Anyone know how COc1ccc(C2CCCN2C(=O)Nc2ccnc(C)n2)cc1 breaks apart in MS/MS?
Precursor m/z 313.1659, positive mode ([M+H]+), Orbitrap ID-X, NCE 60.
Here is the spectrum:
Big peaks, above 30% of base peak: 91.054 [C7H7+], 110.071 [C5H8N3+], 121.065 [C8H9O+], 146.073 [C10H10O+], 161.096 [C11H13O+]
Mid-size peaks, 5-30%: 69.045 [C3H5N2+], 107.049 [C7H7O+], 119.049 [C8H7O+]
